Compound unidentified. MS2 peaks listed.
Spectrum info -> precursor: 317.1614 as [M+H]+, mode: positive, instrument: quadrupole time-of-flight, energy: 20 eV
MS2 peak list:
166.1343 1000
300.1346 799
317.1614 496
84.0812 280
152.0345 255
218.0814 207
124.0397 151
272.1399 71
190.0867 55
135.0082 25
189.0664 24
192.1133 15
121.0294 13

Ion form [M+H]+; neutral M computed as 317.1614 - 1.0073 = 316.1541.
Exam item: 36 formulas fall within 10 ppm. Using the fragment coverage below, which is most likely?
C9H20N10OS -0.3 ppm, 100%
C16H20N4O3 +1.8 ppm, 100%
C11H21ClN8O +4.6 ppm, 100%
Rather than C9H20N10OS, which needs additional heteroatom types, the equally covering C16H20N4O3 is selected (+1.8 ppm, RDBE 9).
Working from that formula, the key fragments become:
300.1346 C16H18N3O3+, loss of ammonia (H3N)
218.0814 C12H12NO3+, loss of C4H9N3
166.1343 C9H16N3+, loss of C7H5NO3
152.0345 C7H6NO3+, loss of C9H15N3
84.0812 C5H10N+, loss of C11H11N3O3; tetrahydropyridinium (piperidine type)
Verdict: 2-{3-[3-(4-methyl-1H-pyrazol-1-yl)piperidine-1-carbonyl]furan-2-yl}acetamide, formula C16H20N4O3, SMILES Cc1cnn(C2CCCN(C(=O)c3ccoc3CC(N)=O)C2)c1.
Similar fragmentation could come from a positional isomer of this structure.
